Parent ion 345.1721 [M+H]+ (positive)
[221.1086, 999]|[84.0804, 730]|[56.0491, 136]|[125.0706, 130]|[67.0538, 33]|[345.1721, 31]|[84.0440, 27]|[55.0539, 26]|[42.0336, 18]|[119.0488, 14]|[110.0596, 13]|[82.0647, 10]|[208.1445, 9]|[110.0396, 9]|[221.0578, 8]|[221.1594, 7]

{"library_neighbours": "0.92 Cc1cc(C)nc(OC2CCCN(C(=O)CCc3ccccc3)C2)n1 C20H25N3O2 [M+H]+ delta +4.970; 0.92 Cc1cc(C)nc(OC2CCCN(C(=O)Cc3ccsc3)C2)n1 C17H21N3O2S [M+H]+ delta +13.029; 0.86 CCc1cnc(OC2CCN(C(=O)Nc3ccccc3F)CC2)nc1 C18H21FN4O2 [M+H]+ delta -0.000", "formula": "C18H21FN4O2", "fragments": "221.1086 C12H14FN2O+; 125.0706 C6H9N2O+; 84.0804 C5H10N+; 67.0538 C5H7+; 56.0491 C3H6N+", "diagnostic_ions": "84.0804 = tetrahydropyridinium (piperidine type)", "smiles": "Cc1cc(OC2CCCN(C(=O)Nc3ccc(F)cc3)C2)nc(C)n1", "instrument": "Orbitrap ID-X", "collision_energy": "NCE 15/20/60 merged"}
